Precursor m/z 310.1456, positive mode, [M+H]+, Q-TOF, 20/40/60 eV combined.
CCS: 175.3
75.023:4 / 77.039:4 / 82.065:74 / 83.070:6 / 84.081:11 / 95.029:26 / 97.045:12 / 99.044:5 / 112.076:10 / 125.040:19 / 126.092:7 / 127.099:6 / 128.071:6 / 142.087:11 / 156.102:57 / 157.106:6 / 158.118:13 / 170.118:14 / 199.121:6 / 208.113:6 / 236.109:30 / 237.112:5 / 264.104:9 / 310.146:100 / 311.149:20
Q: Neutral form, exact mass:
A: 309.1376
Q: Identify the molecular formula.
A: C16H20FNO4
Q: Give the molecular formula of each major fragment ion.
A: 236.109 C13H15FNO2+; 156.102 C8H14NO2+; 82.065 C5H8N+
Q: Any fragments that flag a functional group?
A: 84.081 = tetrahydropyridinium (piperidine type)
Q: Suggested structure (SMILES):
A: C(=O)(COc1ccc(F)cc1)N1CCC(C(=O)OCC)CC1
